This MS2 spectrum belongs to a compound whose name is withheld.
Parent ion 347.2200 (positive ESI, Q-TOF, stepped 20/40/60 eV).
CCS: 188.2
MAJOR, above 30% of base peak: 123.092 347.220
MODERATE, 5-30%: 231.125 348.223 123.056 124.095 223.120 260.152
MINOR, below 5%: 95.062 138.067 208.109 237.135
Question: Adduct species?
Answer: [M+H]+
Question: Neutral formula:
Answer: C17H26N6O2
Question: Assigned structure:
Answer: CCc1nn(C)cc1CNC(=O)c1nn(C)cc1CN1CCC(O)C1
